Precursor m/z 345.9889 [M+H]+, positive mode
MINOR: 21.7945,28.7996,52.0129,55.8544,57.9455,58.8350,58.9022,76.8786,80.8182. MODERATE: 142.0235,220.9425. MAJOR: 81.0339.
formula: C13H10BrF2NO3
fragments: 220.9425 C7H4BrF2O+; 142.0235 C7H4F2O+; 81.0339 C5H5O+
groups: amide; benzene ring; furan; aryl fluoride; aryl bromide
smiles: c1(F)cc(Br)cc(OCC(=O)NCc2ccco2)c1F
instrument: Bruker timsTOF Pro 2
collision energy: 40 eV
ccs: 242.1
